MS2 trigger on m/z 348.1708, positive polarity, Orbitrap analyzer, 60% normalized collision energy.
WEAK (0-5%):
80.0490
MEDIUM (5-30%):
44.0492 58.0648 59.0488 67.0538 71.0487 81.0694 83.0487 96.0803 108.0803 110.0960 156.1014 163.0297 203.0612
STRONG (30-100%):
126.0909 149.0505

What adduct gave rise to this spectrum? [M+H]+
Suggest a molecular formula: C18H22FN3O3
Write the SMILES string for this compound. c1(F)ccccc1-c1noc(CC2CCCN(C(=O)COCC)C2)n1
